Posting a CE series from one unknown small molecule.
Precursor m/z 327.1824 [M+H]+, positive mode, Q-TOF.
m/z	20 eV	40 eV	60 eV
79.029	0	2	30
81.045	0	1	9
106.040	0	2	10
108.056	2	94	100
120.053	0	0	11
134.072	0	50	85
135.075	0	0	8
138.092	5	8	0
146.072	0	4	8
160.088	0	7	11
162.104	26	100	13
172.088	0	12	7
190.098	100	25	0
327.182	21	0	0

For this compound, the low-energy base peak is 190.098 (C10H12N3O+) and the high-energy base peak is 108.056 (C5H6N3+).
Formula:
C18H22N4O2
Report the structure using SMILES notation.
COc1ccccc1N(C)C(=O)C1CCN(c2ncccn2)CC1
